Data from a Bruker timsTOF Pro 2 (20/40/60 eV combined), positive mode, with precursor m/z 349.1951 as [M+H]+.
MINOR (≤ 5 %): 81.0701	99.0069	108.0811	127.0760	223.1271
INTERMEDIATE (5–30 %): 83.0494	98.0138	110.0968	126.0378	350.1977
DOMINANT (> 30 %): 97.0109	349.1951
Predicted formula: C19H28N2O2S. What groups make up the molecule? amide, secondary amine, piperidine, thiophene. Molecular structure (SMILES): O=C(CCC1CCOC1)N(Cc1ccsc1)C1CC12CCNCC2.
